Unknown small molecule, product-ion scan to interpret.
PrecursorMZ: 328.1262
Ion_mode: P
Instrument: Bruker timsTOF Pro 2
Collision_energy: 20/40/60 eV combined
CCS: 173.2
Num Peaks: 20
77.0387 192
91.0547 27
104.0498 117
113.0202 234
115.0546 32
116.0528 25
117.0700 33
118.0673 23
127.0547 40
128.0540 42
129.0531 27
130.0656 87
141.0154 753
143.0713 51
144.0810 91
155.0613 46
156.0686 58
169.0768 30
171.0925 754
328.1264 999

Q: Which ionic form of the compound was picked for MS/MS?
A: [M+H]+
Q: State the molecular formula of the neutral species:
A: C18H15F2N3O
Q: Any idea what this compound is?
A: 2,3-difluoro-N-[2-(1-phenyl-1H-pyrazol-4-yl)ethyl]benzamide
Q: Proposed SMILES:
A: Fc1c(F)cccc1C(=O)NCCc1cnn(-c2ccccc2)c1
